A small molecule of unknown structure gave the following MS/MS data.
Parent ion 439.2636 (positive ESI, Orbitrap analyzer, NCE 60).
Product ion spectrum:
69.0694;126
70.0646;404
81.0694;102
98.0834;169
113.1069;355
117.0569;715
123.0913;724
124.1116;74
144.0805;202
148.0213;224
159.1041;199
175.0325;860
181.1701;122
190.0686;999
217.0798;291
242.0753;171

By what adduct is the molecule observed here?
[M+H]+
Formula, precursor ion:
C24H35N6S+
Which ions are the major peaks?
242.0753 C13H12N3S+; 181.1701 C11H21N2+; 123.0913 C7H11N2+; 113.1069 C6H13N2+; 98.0834 C5H10N2+; 81.0694 C6H9+; 70.0646 C4H8N+; 69.0694 C5H9+
m/z 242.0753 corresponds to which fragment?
C13H12N3S+
Which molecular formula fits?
C24H34N6S
DBE:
11
Structure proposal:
c1cc(-c2cn3nc(N4CCC(CN5CCN(C)CC5)CC4)sc3n2)ccc1C(C)C
